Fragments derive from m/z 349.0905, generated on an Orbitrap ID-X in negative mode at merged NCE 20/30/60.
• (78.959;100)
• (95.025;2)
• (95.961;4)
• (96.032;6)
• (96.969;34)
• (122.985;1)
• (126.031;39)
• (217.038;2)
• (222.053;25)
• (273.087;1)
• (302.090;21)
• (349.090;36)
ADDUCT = [M-H]-
FORMULA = C11H19N4O7P
SMILES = C1CN(CC(Cn2c([N+](=O)[O-])cnc2C)OP(=O)(O)O)CCO1
NAME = Dextrorotation nimorazole phosphate ester
